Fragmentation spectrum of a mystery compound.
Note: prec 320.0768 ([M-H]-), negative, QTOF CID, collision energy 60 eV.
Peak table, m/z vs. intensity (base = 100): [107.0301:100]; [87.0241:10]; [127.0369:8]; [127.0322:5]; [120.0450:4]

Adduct [M-H]- -> M = 320.0768 + 1.0073 = 321.0841 Da
The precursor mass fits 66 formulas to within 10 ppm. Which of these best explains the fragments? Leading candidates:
C14H10F3N5O +1.0 ppm, 100%
C16H14ClF2N3 -1.1 ppm, 100%
C13H17F2NO4S -1.7 ppm, 100%
C11H11F4N5O2 -2.5 ppm, 100%
C14H13F2N5S -5.9 ppm, 100%
Fragment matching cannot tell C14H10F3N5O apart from C13H17F2NO4S; the correct formula is C13H17F2NO4S (-1.7 ppm, RDBE 5).
Interpretation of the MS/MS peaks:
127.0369 C7H5F2-, loss of C6H11NO4S
107.0301 C7H4F-, loss of C6H12FNO4S
87.0241 C7H3-, loss of C6H13F2NO4S
Fragment-to-structure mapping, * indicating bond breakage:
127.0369 *c1c(F)cc(C)cc1F
The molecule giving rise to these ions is Cc1cc(F)c(S(=O)(=O)NCC2CCC(CO)O2)c(F)c1 (C13H17F2NO4S).
